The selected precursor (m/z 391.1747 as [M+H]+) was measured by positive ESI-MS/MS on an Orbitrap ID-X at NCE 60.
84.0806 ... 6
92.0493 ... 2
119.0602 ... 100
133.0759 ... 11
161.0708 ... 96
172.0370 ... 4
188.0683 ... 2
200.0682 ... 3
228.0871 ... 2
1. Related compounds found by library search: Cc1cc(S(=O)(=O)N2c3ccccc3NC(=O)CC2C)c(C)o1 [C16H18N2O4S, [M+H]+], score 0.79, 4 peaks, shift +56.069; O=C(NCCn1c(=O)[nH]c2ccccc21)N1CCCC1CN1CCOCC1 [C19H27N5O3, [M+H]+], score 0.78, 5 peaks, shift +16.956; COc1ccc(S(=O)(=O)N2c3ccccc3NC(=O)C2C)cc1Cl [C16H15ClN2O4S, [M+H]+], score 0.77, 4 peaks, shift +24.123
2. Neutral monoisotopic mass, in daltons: 390.1667
3. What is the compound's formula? C20H21F3N4O
4. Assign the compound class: Organoheterocyclic compounds > Diazinanes > Piperazines
5. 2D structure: O=c1[nH]c2ccccc2n1CCN1CCN(c2cccc(C(F)(F)F)c2)CC1
6. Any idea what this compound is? Flibanserin
